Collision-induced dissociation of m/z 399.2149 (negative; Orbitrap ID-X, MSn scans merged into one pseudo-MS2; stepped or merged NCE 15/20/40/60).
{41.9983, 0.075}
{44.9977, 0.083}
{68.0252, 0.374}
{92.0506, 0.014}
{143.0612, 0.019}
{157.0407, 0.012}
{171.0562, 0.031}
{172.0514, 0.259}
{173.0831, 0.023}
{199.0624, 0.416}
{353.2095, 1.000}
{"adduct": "[M+HCOO]-", "candidate_formulas": "C19H26N6O (-0.3 ppm), C11H28ClFN10 (-1.1 ppm), C17H35ClO5 (-1.7 ppm), C16H27FN6O2 (-3.5 ppm); 18 CHNOPSFCl formulas within 5 ppm", "formula": "C19H26N6O", "precursor_ion": "C20H27N6O3-", "fragments": "353.2095 C19H25N6O-, 199.0624 C10H7N4O-, 68.0252 C2H2N3-, 41.9983 CNO-", "smiles": "c1cc(Cn2cncn2)cc(NC(=O)N2CCCC(N3CCCC3)C2)c1"}
